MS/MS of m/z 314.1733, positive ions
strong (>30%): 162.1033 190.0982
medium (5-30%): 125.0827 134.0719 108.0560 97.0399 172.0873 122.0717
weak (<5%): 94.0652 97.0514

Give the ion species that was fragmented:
[M+H]+
Formulas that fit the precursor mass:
C14H24ClN5O (-2.9 ppm), C15H19N7O (+2.9 ppm), C9H21F2N7O3 (-4.4 ppm), C15H27N3S2 (+4.4 ppm), C19H23NO3 (-5.7 ppm); 30 CHNOPSFCl formulas within 10 ppm
Provide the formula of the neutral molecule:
C15H19N7O
Annotate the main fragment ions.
190.0982 C10H12N3O+; 172.0873 C10H10N3+; 162.1033 C9H12N3+; 134.0719 C7H8N3+; 125.0827 C5H9N4+; 122.0717 C6H8N3+; 108.0560 C5H6N3+
Canonical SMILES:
C(=O)(C1CCCN(c2ncccn2)C1)N1CCCn2ncnc21
Which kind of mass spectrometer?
Bruker timsTOF Pro 2
Which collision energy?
40 eV
Collision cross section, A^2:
168.2
